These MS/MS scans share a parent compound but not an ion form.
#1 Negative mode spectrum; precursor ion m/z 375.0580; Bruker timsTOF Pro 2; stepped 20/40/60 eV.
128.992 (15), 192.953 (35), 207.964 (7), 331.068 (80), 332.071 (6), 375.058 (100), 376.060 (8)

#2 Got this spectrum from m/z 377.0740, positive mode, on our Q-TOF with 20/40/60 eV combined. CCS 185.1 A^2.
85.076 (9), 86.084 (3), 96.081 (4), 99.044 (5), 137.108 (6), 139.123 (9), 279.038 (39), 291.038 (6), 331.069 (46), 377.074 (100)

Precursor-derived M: 376.0653 from 375.0580 as [M-H]-; 376.0667 from 377.0740 as [M+H]+.
formula: C15H18ClFN2O4S
fragments: from the [M-H]- precursor, 331.068 C14H17ClFN2O2S-, 207.964 C6H4ClFNO2S-, 192.953 C6H3ClFO2S-, 128.992 C6H3ClF-
smiles: O=C(O)C(C1CC1)N1CCN(S(=O)(=O)c2ccc(F)c(Cl)c2)CC1
